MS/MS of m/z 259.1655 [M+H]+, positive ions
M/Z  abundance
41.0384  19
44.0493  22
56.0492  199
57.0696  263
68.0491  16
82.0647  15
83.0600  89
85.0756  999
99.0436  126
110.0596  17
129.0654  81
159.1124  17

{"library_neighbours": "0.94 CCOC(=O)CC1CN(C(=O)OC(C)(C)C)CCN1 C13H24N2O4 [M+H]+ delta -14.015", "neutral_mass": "258.1580", "candidate_formulas": "C12H22N2O4 (+1.0 ppm), C13H18N6 (-4.1 ppm)", "formula": "C12H22N2O4", "rdbe": "3", "smiles": "COC(=O)CC1CN(C(=O)OC(C)(C)C)CCN1", "instrument": "Orbitrap ID-X", "collision_energy": "NCE 60"}
